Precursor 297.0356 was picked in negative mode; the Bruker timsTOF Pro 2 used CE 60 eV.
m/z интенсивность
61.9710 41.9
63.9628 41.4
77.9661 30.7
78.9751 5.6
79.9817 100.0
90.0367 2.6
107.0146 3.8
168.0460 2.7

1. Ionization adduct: [M-H]-
2. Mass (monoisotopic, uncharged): 298.0424
3. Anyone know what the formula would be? C12H11FN2O4S
4. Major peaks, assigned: 79.9817 H2NO2S-, 77.9661 NO2S-, 63.9628 O2S-, 61.9710 NOS-
5. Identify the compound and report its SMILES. Cc1oc(C(=O)Nc2ccccc2F)cc1S(N)(=O)=O
